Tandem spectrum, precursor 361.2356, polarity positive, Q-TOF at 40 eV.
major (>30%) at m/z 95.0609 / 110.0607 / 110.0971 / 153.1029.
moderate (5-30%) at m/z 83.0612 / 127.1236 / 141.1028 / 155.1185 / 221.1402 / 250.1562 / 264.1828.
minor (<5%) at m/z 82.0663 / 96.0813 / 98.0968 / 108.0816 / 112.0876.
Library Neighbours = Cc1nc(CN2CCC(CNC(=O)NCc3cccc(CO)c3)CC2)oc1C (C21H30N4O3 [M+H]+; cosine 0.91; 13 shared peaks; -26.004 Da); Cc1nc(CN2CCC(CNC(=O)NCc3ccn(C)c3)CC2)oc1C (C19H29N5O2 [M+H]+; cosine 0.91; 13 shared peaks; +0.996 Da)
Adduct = [M+H]+
Candidate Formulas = C18H28N6O2 (+2.6 ppm), C17H32N2O6 (+6.3 ppm), C20H37ClOS (+8.2 ppm), C16H27F3N6 (+9.4 ppm); 28 CHNOPSFCl formulas within 10 ppm
Formula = C18H28N6O2
Fragments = 153.1029 C8H13N2O+; 110.0607 C6H8NO+; 95.0609 C5H7N2+
Smiles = Cc1nc(CN2CCC(CNC(=O)NCc3cnn(C)c3)CC2)oc1C
